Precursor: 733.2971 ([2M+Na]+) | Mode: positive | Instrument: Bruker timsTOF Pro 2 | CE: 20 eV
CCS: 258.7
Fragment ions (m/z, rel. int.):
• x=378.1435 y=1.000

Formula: C19H21N3O4
